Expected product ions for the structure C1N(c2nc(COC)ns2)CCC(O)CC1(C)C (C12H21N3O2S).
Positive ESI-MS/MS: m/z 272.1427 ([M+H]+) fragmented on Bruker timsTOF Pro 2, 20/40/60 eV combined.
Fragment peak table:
71.991;0.10|87.002;0.04 (C2H3N2S+)|110.097;0.04 (C7H12N+)|114.997;0.08 (C3H3N2OS+)|124.113;0.04 (C8H14N+)|167.119;0.04|200.098;0.07|222.107;0.03 (C11H16N3S+)|240.117;0.78 (C11H18N3OS+)|254.132;0.03 (C12H20N3OS+)|258.128;0.03 (C11H20N3O2S+)|272.143;1.00 (C12H22N3O2S+)
